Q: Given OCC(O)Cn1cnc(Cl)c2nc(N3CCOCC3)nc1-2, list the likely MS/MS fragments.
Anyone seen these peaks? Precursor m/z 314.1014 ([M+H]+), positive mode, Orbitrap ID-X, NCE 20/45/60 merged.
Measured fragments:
S, above 30% of base peak	314.101 [C12H17ClN5O3+], 240.065 [C9H11ClN5O+]
M, 5-30%	196.038 [C7H7ClN5+], 160.062 [C7H6N5+]
W, below 5%	178.072 [C7H8N5O+], 169.027 [C6H6ClN4+], 155.012 [C5H4ClN4+], 57.033 [C3H5O+]
